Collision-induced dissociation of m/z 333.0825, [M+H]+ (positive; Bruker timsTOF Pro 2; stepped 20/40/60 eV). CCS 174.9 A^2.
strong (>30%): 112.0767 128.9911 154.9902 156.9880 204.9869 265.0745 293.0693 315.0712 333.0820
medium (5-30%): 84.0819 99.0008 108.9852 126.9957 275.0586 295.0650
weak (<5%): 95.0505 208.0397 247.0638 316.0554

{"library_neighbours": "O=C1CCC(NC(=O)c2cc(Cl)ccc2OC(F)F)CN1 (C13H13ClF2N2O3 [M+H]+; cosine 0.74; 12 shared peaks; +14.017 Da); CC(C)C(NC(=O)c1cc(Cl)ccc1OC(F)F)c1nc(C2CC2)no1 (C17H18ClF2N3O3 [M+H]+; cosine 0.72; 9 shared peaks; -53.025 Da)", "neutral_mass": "332.0739", "formula": "C14H15ClF2N2O3", "groups": "amide; lactam; benzene ring; aryl chloride", "smiles": "O=C1CCCC(CNC(=O)c2cc(Cl)ccc2OC(F)F)N1", "name": "5-chloro-2-(difluoromethoxy)-N-{[(2R)-6-oxopiperidin-2-yl]methyl}benzamide"}
